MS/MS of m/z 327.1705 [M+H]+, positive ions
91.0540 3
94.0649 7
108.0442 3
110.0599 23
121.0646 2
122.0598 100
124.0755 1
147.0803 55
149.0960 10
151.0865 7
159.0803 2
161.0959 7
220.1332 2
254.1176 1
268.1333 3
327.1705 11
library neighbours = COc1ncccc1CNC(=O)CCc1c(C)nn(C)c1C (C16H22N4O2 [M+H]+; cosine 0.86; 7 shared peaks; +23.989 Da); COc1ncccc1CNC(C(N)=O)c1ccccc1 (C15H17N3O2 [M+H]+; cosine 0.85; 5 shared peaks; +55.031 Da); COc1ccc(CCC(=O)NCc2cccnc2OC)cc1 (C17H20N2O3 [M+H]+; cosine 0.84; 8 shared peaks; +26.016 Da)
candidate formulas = C19H22N2O3 (+0.6 ppm), C12H22N8OS (-1.5 ppm), C16H23FN2O4 (-2.9 ppm), C16H29ClF2S (-4.4 ppm), C14H31ClN2S2 (+4.6 ppm); 19 CHNOPSFCl formulas within 5 ppm
formula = C19H22N2O3
precursor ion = C19H23N2O3+
smiles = COc1ccc(C2(C(=O)N(C)Cc3cccnc3OC)CC2)cc1
name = 1-(4-METHOXYPHENYL)-N-[(2-METHOXYPYRIDIN-3-YL)METHYL]-N-METHYLCYCLOPROPANE-1-CARBOXAMIDE
instrument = Orbitrap ID-X
collision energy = NCE 30%
